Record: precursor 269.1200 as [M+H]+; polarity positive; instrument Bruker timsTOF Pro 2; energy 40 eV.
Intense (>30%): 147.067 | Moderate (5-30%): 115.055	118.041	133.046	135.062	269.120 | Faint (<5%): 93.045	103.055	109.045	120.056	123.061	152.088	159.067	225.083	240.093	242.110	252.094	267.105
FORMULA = C15H13FN4
SMILES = Fc1cccc2c1CN(c1ncnc3[nH]ccc13)CC2
